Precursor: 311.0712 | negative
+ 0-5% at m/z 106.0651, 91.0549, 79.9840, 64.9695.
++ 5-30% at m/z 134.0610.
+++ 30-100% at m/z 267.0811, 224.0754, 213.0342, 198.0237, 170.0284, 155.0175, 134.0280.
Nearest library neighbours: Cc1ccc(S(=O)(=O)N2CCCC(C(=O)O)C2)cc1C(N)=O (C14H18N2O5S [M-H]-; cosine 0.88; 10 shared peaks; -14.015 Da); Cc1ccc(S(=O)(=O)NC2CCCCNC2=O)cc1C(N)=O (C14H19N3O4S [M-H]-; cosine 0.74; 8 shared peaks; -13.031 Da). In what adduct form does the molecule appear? [M-H]-. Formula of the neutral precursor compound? C13H16N2O5S. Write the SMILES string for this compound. Cc1ccc(S(=O)(=O)N2CCC(C(=O)O)C2)cc1C(N)=O. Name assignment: 1-(3-carbamoyl-4-methylbenzenesulfonyl)pyrrolidine-3-carboxylic acid. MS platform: Bruker timsTOF Pro 2. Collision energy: 40 eV. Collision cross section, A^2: 163.2.
